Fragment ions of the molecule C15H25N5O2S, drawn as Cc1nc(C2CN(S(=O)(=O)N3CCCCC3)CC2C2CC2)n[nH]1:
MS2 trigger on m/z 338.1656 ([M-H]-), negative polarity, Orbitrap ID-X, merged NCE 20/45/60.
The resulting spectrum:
| m/z | rel. int. |
|---|---|
| 63.962 | 10 |
| 64.970 | 18 |
| 91.981 | 19 |
| 95.049 | 14 |
| 121.064 | 3 |
| 132.057 | 2 |
| 146.072 | 5 |
| 148.043 | 6 |
| 148.088 | 30 |
| 160.088 | 5 |
| 162.103 | 42 |
| 189.114 | 4 |
| 338.165 | 100 |
